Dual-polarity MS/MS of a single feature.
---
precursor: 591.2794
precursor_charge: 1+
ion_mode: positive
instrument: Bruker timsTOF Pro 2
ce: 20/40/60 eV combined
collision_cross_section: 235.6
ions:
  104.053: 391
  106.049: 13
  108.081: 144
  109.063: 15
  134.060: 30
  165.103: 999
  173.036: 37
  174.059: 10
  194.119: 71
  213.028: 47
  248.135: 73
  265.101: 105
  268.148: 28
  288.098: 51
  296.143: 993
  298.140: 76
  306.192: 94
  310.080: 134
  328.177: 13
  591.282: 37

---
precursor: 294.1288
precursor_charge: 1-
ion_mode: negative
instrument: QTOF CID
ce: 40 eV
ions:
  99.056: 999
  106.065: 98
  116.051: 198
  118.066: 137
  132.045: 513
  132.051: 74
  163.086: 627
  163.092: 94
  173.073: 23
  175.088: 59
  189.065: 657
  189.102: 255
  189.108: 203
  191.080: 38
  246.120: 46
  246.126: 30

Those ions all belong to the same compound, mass 295.1361 from 591.2794 as [2M+H]+; 295.1361 from 294.1288 as [M-H]-.
1. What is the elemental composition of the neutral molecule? C14H21N3O2S
2. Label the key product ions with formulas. from the [M-H]- precursor, 189.102 C11H13N2O-; 189.065 C10H9N2O2-; 163.086 C9H11N2O-; 132.045 C8H6NO-; 99.056 C4H7N2O-
3. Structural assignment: C(=O)(Nc1cc(C(=O)NC)ccc1C)C(N)CCSC
